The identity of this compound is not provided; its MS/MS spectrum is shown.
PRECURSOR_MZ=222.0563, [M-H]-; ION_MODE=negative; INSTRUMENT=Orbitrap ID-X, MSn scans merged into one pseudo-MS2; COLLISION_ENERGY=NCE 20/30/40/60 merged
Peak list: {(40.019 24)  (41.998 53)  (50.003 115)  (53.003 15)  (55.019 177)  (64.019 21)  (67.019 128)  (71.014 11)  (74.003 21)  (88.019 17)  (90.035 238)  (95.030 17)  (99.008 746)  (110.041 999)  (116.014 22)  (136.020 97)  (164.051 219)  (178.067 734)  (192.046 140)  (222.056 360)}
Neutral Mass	223.0645
Precursor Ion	C11H9FNO3-
Formula	C11H10FNO3
Smiles	O=C(O)C1CC(=O)N(c2cccc(F)c2)C1
